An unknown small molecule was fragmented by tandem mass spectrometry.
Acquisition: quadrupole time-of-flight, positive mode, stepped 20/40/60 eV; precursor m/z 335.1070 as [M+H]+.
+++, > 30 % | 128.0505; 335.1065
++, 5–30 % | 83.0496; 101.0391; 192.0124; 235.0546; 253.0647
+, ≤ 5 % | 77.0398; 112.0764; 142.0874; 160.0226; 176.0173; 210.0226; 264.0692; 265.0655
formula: C16H18N2O4S
smiles: O=S(=O)(c1cccc2cccnc12)N1CCOCC12CCOC2
